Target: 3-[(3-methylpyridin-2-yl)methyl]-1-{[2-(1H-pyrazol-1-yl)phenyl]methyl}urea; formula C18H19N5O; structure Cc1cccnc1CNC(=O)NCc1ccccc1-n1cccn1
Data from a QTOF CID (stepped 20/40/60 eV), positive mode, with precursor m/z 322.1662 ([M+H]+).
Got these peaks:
mz	abundance
174.103	0.34
157.077	0.56
149.072	0.89
130.066	0.20
123.092	0.16
106.065	1.00
79.054	0.11
77.039	0.09
